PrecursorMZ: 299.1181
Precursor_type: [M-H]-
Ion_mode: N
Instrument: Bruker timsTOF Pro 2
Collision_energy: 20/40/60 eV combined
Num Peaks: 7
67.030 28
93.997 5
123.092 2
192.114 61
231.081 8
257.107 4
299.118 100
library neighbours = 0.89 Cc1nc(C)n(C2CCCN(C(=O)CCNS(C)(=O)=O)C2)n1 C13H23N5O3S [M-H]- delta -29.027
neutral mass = 300.1256
formula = C12H20N4O3S
fragments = 231.081 C9H15N2O3S-, 192.114 C10H14N3O-, 67.030 C3H3N2-
groups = amide; sulfonamide; piperidine; pyrazole
smiles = CS(=O)(=O)NCCC(=O)N1CCCC(n2cccn2)C1
